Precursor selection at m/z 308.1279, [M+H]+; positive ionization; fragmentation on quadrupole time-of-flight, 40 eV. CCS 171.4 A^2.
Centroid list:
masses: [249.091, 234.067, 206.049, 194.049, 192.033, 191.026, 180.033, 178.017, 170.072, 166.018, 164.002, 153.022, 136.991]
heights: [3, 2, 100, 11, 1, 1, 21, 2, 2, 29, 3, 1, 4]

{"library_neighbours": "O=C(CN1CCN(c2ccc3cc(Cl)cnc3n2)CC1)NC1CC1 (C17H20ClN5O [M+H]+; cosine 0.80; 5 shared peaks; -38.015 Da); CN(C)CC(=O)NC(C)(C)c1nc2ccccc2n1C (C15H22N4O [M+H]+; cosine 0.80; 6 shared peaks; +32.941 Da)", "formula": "C14H18ClN5O", "rdbe": "8", "smiles": "CNC(=O)CN1CCCN(c2ncc(C#N)cc2Cl)CC1"}
